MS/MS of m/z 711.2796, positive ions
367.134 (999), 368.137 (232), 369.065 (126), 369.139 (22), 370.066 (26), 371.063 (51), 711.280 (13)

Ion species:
[2M+Na]+
What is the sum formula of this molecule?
C18H18F2N4O
Main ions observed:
367.134 C18H18F2N4NaO+
MS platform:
Bruker timsTOF Pro 2
Energy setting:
stepped 20/40/60 eV
Collision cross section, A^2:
254.0
